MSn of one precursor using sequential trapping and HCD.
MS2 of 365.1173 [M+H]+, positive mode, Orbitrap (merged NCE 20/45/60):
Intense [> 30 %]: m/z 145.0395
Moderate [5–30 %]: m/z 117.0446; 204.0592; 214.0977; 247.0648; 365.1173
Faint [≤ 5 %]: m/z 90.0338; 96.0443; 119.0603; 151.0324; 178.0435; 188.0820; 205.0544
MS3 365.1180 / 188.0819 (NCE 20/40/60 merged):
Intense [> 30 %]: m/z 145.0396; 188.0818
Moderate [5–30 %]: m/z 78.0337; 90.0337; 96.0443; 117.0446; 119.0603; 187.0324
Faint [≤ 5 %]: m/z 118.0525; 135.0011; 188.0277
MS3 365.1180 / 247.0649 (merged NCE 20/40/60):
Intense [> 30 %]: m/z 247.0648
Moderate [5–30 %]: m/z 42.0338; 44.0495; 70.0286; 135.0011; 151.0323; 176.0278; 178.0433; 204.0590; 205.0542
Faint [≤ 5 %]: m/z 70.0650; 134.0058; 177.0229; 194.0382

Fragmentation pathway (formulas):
C18H17N6OS+, minus C8H7N3S gives C10H10N3O+
C18H17N6OS+, minus C7H6N2 gives C11H11N4OS+
Question: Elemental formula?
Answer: C18H16N6OS
Question: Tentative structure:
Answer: O=C(c1cnc2ccccn12)N1CCN(c2ncnc3ccsc23)CC1
Question: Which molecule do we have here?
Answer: 1-{imidazo[1,2-a]pyridine-3-carbonyl}-4-{thieno[3,2-d]pyrimidin-4-yl}piperazine
